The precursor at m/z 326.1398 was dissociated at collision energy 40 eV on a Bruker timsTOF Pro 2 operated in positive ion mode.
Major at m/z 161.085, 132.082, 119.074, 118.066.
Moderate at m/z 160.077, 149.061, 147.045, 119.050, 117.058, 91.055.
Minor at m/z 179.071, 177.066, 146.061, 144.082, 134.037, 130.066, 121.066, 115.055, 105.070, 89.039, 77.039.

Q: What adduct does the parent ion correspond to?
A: [M+H]+
Q: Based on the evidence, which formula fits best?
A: C19H19NO4
Q: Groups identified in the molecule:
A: ester, amide, methoxy, benzene ring
Q: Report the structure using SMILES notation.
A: COC(=O)Cc1ccc(OCC(=O)N2CCc3ccccc32)cc1
